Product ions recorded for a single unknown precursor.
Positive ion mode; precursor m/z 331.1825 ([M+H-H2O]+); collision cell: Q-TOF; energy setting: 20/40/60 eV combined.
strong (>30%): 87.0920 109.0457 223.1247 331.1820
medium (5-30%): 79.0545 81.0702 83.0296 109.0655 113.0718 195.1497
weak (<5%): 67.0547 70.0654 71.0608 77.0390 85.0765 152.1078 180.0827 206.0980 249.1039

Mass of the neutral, [M+H-H2O]+ basis: 331.1825 + 17.0033 = 348.1858 Da
Of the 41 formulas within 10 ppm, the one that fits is C19H25FN2O3 (+2.5 ppm, RDBE 8).
Breaking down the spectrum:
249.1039 C13H14FN2O2+, loss of C6H10
223.1247 C12H16FN2O+, loss of C7H8O
195.1497 C11H19N2O+, loss of C8H5FO
180.0827 C10H11FNO+, loss of C9H13NO
113.0718 C5H9N2O+, loss of C14H15FO
109.0457 C7H6F+, loss of C12H18N2O2; fluorobenzyl
87.0920 C4H11N2+, loss of C15H13FO2
81.0702 C6H9+, loss of C13H15FN2O2
79.0545 C6H7+, loss of C13H17FN2O2
Explained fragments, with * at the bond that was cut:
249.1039 *C(=O)N1CCN(C(=O)Cc2ccc(F)cc2)CC1
223.1247 *N1CCN(C(=O)Cc2ccc(F)cc2)CC1
195.1497 *N1CCN(C(=O)CC2(*)CCCC2)CC1
109.0457 *Cc1ccc(F)cc1
Compound: 1-{4-[2-(4-fluorophenyl)acetyl]piperazin-1-yl}-2-(1-hydroxycyclopentyl)ethan-1-one. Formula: C19H25FN2O3. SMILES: O=C(Cc1ccc(F)cc1)N1CCN(C(=O)CC2(O)CCCC2)CC1.
